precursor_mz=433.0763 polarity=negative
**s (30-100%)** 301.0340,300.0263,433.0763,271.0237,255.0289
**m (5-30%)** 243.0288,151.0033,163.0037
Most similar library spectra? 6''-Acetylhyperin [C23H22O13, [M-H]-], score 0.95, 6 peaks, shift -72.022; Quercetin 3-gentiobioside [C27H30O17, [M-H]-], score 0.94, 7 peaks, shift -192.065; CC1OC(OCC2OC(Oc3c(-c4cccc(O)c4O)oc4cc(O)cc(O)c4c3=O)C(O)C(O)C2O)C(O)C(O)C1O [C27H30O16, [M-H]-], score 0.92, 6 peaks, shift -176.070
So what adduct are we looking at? [M-H]-
Q: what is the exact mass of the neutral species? 434.0849
Elemental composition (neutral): C20H18O11
Elemental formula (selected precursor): C20H17O11-
What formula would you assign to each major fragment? 301.0340 C15H9O7-, 300.0263 C15H8O7-, 271.0237 C14H7O6-, 255.0289 C14H7O5-, 163.0037 C8H3O4-, 151.0033 C7H3O4-
Annotated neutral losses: C5H8O4 (an anhydropentose) to 301.0340
What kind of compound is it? Flavonoids / Flavonoid glycosides
Structure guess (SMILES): O=c1c(OC2OC(CO)C(O)C2O)c(-c2ccc(O)c(O)c2)oc2cc(O)cc(O)c12
Give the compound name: Avicularin
What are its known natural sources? Psidium guajava, Polygonum aviculare, Malus pumila and 61 more
Which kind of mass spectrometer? Orbitrap ID-X
Energy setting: merged NCE 20/30/60
